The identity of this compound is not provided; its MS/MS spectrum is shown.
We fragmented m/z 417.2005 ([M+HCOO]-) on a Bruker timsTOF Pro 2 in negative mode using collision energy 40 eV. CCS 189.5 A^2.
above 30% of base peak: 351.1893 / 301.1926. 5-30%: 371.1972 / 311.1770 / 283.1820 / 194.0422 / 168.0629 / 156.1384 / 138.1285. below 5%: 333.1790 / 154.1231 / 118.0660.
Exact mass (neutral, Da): 372.2025
Q: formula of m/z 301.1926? C18H25N2O2-
Give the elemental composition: C19H27F3N2O2
Sum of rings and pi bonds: 6
Give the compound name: 4-tert-butyl-3-hydroxy-N-(1,1,1-trifluoro-3-phenylpropan-2-yl)piperidine-1-carboxamide
Translate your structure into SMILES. C1C(O)C(C(C)(C)C)CCN1C(=O)NC(Cc1ccccc1)C(F)(F)F
